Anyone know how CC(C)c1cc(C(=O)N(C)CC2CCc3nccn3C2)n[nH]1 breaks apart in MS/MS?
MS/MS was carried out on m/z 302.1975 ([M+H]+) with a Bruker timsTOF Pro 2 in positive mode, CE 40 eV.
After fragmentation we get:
[137.0716 -- 999 | 166.1344 -- 851 | 135.0922 -- 478 | 302.1982 -- 97 | 95.0609 -- 83 | 120.0685 -- 68 | 133.0762 -- 56 | 284.1874 -- 50 | 119.0611 -- 48 | 123.0921 -- 35 | 81.0446 -- 34 | 83.0604 -- 22 | 105.0706 -- 22 | 122.0475 -- 22]
